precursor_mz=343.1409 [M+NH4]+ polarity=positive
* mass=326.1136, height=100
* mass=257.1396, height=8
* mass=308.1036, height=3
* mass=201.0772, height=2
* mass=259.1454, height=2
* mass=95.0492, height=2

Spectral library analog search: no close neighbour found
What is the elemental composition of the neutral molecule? C17H15N3O4
Label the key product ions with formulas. 326.1136 C17H16N3O4+
What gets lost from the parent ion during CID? H3N (ammonia from the adduct) to 326.1136
Please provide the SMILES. Cc1ccc(CC(=O)Nc2cccc(-n3ccc(C(=O)O)n3)c2)o1
Instrument: Orbitrap ID-X
Energy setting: NCE 15
